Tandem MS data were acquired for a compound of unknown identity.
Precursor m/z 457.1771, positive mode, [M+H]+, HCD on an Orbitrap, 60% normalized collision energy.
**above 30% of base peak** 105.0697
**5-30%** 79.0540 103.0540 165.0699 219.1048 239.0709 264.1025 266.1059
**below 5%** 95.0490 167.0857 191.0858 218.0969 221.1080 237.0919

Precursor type [M+H]+; M(neutral) = 457.1771 - 1.0073 = 456.1698 Da.
Within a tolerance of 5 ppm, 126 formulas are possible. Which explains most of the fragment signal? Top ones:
C15H27F2N6O6P +0.1 ppm, 96%
C24H25FN2O6 +0.3 ppm, 100%
C20H24N8O3S +1.4 ppm, 100%
C27H24N2O5 +2.9 ppm, 100%
Rather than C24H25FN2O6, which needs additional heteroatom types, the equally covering C27H24N2O5 is selected (+2.9 ppm, RDBE 17).
Here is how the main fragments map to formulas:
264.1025 C17H14NO2+, loss of C10H11NO3
219.1048 C16H13N+, loss of C11H12NO5
165.0699 C13H9+, loss of C14H16N2O5
105.0697 C8H9+, loss of C19H16N2O5
79.0540 C6H7+, loss of C21H18N2O5
Portions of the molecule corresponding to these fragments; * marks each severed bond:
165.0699 *Cc1ccc(-c2ccc(*)cc2)cc1
105.0697 *C(C)c1ccccc1
79.0540 *c1ccccc1
Conclusion: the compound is Cc1noc(-c2ccc(-c3ccc(CC(=O)O)cc3)cc2)c1NC(=O)OC(C)c1ccccc1, formula C27H24N2O5.
What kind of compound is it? Biphenyls and derivatives
